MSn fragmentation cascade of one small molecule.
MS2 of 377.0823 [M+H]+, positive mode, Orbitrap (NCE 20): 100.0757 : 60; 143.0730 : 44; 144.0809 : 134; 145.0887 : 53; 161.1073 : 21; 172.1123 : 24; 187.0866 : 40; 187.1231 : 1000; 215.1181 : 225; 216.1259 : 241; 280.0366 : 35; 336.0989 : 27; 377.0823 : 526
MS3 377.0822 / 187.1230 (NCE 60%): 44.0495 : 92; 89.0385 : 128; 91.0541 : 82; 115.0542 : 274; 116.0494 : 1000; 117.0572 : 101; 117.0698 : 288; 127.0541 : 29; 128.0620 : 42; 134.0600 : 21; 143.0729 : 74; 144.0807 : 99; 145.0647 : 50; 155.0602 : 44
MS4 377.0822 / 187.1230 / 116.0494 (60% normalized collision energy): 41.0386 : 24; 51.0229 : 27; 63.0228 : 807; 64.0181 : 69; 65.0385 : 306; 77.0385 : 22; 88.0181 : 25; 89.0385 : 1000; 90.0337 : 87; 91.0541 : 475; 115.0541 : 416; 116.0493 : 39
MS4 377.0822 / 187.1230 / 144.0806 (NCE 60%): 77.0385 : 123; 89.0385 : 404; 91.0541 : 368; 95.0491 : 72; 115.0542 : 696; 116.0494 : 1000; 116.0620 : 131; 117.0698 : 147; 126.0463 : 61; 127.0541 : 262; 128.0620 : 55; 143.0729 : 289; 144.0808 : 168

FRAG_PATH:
C19H19Cl2N2O2+, minus C7H4Cl2O2 gives C12H15N2+, minus C4H9N gives C8H6N+
C19H19Cl2N2O2+, minus C7H4Cl2O2 gives C12H15N2+, minus C2H5N gives C10H10N+
Question: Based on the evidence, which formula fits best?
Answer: C19H18Cl2N2O2
Question: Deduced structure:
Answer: CC(Oc1ccc(Cl)cc1Cl)C(=O)NN=C1CCCc2ccccc21
